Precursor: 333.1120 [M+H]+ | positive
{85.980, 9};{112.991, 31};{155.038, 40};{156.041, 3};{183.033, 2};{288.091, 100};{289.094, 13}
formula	C16H17ClN4O2
fragments	288.091 C15H15ClN3O+; 155.038 C7H8ClN2+; 112.991 C4H2ClN2+
groups	amide; benzene ring; pyrimidine; aryl chloride
smiles	CC(C)c1ncc(Cl)c(C(=O)NC(C(N)=O)c2ccccc2)n1
instrument	Bruker timsTOF Pro 2
collision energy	stepped 20/40/60 eV
ccs	178.1
